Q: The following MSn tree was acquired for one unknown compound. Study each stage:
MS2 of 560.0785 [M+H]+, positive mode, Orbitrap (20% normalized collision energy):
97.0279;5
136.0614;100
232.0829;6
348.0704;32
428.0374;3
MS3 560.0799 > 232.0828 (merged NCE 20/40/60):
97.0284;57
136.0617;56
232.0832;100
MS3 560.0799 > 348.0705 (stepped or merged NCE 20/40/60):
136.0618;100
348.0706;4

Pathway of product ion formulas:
C15H24N5O14P2+ -(C5H14O12P2)-> C10H10N5O2+
C15H24N5O14P2+ -(C5H9O7P)-> C10H15N5O7P+
Question: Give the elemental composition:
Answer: C15H23N5O14P2
Question: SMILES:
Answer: Nc1ncnc2c1ncn2C1OC(COP(=O)(O)OP(=O)(O)OCC(O)C(O)C(O)C=O)C(O)C1O
Question: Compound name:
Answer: Adenosine 5'-diphosphoribose
Question: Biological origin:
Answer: Phaseolus vulgaris
